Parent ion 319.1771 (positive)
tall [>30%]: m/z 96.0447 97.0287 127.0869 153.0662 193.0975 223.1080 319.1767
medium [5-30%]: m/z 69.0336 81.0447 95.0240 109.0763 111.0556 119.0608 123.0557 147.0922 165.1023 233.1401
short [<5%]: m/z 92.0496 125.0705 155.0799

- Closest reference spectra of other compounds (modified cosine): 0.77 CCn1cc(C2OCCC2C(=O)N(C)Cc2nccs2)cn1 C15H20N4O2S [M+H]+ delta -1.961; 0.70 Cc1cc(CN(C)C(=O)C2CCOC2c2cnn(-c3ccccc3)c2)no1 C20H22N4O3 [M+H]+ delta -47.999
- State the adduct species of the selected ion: [M+H]+
- Determine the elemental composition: C16H22N4O3
- Anyone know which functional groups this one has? amide, pyrazole
- Structure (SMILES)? CCn1nccc1C1OCCC1C(=O)N(C)Cc1cc(C)on1
- Library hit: (2R,3R)-2-(1-ethyl-1H-pyrazol-5-yl)-N-methyl-N-[(5-methyl-1,2-oxazol-3-yl)methyl]oxolane-3-carboxamide
- Instrument: Bruker timsTOF Pro 2
- CE: stepped 20/40/60 eV
- Collision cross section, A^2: 170.8
